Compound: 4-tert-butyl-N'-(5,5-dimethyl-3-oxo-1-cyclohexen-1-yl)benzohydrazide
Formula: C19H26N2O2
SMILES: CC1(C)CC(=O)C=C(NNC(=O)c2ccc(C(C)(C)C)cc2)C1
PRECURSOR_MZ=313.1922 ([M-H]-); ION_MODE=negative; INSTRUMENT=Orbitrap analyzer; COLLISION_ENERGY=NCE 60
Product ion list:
# mass intensity Ion
41.9980 0.85 CNO-
57.0340 0.13
122.0605 0.05 C7H8NO-
138.0917 1.00 C8H12NO-
139.0758 0.04
176.1072 0.38 C11H14NO-
179.0818 0.02 C9H11N2O2-
213.1389 0.02 C14H17N2-
231.1493 0.07 C14H19N2O-
295.1805 0.04 C19H23N2O-
313.1913 0.14 C19H25N2O2-
